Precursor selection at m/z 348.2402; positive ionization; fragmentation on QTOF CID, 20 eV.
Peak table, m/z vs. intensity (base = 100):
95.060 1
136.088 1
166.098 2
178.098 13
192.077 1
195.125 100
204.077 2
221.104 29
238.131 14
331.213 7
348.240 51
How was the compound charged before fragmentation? [M+H]+. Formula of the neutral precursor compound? C18H29N5O2. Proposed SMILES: Cn1cc(C2CN(C(=O)NC3CCCC(C)(C)C3)CC2C(N)=O)cn1.
